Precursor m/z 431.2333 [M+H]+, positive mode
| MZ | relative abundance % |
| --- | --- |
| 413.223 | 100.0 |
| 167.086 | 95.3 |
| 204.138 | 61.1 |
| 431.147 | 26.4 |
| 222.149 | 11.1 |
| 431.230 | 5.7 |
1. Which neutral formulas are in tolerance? C27H30N2O3 (+0.9 ppm), C25H32F2N2S (+1.4 ppm), C21H41Cl2FOS (+4.9 ppm); 56 CHNOPSFCl formulas within 5 ppm
2. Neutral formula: C27H30N2O3
3. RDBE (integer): 14
4. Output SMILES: O=C(NCC(O)(c1ccccc1)C1CCOCC1)NC(c1ccccc1)c1ccccc1
5. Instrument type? Orbitrap ID-X
6. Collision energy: 15% (normalized)
